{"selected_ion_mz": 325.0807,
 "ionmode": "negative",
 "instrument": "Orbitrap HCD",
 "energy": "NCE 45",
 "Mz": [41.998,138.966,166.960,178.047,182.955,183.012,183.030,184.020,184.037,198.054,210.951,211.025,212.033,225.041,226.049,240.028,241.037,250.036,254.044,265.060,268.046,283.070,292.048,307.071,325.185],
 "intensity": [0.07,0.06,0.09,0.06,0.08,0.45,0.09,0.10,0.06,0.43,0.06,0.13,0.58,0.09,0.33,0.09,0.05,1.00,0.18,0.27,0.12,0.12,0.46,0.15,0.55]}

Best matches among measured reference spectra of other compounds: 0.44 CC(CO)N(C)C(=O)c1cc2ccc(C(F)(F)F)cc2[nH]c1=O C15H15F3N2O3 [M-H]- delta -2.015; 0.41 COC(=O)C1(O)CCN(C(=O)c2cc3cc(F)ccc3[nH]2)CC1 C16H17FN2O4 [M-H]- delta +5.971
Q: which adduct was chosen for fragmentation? [M-H]-
State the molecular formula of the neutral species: C15H13F3N2O3
Main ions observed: 307.071 C15H10F3N2O2-, 292.048 C14H7F3N2O2-, 265.060 C13H8F3N2O-, 254.044 C12H7F3NO2-, 250.036 C12H5F3N2O-, 212.033 C10H5F3NO-, 211.025 C10H4F3NO-, 198.054 C10H7F3N-
SMILES: CC1(O)CN(C(=O)c2cc3ccc(C(F)(F)F)cc3[nH]c2=O)C1
